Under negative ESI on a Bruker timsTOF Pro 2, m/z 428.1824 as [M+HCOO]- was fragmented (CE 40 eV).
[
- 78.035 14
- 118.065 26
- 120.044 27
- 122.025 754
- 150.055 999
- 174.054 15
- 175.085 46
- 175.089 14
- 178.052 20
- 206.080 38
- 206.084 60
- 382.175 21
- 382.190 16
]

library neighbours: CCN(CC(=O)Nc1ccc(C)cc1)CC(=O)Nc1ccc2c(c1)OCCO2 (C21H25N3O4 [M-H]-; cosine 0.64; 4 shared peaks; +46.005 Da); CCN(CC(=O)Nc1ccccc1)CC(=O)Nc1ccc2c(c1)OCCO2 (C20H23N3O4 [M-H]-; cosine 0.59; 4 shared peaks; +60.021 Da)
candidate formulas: C13H26F5N3O4 (-0.4 ppm), C21H25N3O4 (-0.8 ppm), C16H26ClN7O2 (+1.4 ppm), C24H27ClFN (+6.8 ppm); 68 CHNOPSFCl formulas within 10 ppm
formula: C21H25N3O4
precursor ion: C22H26N3O6-
smiles: CNC(=O)c1ccc(CN(C)C(C)C(=O)Nc2ccc3c(c2)OCCO3)cc1
name: 4-[({1-[(2,3-dihydro-1,4-benzodioxin-6-yl)carbamoyl]ethyl}(methyl)amino)methyl]-N-methylbenzamide
